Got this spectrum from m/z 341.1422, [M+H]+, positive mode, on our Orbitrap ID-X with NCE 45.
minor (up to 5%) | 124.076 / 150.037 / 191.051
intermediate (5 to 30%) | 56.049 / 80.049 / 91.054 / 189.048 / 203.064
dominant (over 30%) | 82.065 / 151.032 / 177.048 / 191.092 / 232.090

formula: C18H20N4OS
smiles: c1ccc2sc(N3CCN(Cc4cc(C5CC5)on4)CC3)nc2c1
name: 2-{4-[(5-cyclopropyl-1,2-oxazol-3-yl)methyl]piperazin-1-yl}-1,3-benzothiazole
